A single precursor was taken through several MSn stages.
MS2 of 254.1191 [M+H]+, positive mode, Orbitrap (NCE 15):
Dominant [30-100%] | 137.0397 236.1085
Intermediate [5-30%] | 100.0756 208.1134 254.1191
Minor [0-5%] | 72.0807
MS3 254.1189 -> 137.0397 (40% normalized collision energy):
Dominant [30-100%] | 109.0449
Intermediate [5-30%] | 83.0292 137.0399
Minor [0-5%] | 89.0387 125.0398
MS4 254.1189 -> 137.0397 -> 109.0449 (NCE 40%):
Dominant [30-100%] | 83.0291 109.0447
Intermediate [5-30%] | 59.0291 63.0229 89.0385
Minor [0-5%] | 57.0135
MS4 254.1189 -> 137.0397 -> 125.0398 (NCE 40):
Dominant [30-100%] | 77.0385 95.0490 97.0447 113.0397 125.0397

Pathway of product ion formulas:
C13H17FNO3+ -(C5H11NO2)-> C8H6FO+ -(CO)-> C7H6F+
C13H17FNO3+ -(C5H11NO2)-> C8H6FO+ -(C)-> C7H6FO+
Q: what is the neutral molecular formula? C13H16FNO3
Give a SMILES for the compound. Cc1cc(F)ccc1C(=O)NCC(C)(C)C(=O)O
